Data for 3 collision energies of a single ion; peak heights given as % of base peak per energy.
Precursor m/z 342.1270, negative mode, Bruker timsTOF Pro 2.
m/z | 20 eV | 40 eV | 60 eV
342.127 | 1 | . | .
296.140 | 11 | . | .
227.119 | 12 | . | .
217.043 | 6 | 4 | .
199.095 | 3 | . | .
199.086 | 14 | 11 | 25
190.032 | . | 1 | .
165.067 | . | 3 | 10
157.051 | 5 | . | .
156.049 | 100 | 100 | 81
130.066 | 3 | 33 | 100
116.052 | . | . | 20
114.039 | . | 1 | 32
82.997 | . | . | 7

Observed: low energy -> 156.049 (C7H10NOS-) base peak; high energy -> 130.066 (C9H8N-) base peak.
adduct	[M-H]-
fragments	296.140 C17H18N3O2-, 199.086 C12H11N2O-, 156.049 C7H10NOS-, 130.066 C9H8N-, 116.052 C8H6N-, 114.039 C5H8NS-
formula	C18H21N3O2S
smiles	Cn1c(C(=O)N2CSCC2C(=O)NCC2CC2)cc2ccccc21
name	N-(cyclopropylmethyl)-3-(1-methyl-1H-indole-2-carbonyl)-1,3-thiazolidine-4-carboxamide
